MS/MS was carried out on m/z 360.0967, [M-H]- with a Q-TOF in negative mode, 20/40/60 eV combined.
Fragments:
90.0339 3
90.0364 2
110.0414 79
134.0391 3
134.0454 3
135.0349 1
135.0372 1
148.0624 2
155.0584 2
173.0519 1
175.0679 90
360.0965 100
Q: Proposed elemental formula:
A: C18H14F3N3O2
Q: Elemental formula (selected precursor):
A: C18H13F3N3O2-
Q: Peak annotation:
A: 175.0679 C10H8FN2-; 110.0414 C6H5FN-
Q: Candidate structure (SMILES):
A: Cc1cc(C(=O)Nc2ccc(OC(F)F)cc2)nn1-c1ccc(F)cc1
Q: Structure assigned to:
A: N-[4-(difluoromethoxy)phenyl]-1-(4-fluorophenyl)-5-methyl-1H-pyrazole-3-carboxamide
